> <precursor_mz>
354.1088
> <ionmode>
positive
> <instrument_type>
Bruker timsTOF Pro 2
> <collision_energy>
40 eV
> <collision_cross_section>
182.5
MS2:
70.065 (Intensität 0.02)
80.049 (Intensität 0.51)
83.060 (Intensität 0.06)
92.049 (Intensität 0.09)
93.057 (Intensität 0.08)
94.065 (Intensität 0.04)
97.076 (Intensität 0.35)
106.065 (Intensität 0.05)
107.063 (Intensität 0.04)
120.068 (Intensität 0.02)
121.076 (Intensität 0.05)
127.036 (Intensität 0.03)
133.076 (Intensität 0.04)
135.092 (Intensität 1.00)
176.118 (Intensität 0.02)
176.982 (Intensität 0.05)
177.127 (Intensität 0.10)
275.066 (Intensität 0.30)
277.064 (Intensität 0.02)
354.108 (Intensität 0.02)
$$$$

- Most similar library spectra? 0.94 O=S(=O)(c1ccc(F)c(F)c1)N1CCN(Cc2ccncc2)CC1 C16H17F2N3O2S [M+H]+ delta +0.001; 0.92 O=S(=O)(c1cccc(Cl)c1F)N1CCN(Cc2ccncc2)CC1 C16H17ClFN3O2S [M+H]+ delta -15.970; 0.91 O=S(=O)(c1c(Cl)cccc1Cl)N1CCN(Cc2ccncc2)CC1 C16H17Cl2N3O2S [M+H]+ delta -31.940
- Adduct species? [M+H]+
- Exact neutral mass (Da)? 353.1010
- Formulas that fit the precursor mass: C11H20F5N3S2 (-1.0 ppm), C16H17F2N3O2S (+1.6 ppm), C14H19F3NO4P (+3.2 ppm), C12H16N7O4P (+3.9 ppm); 98 CHNOPSFCl formulas within 10 ppm
- Deduce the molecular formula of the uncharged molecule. C16H17F2N3O2S
- In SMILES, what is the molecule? O=S(=O)(c1ccc(F)cc1F)N1CCN(Cc2ccncc2)CC1
